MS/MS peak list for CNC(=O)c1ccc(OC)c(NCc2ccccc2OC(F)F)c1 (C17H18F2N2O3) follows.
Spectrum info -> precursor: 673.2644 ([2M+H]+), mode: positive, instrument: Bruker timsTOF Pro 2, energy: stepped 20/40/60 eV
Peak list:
intense: 337.136 [C17H19F2N2O3+]; 297.124 [C17H17N2O3+]
moderate: 211.089; 191.082; 260.108 [C15H15FNO2+]; 109.044 [C7H6F+]; 240.102 [C15H14NO2+]; 150.055 [C8H8NO2+]; 154.066 [C8H9FNO+]
faint: 107.050
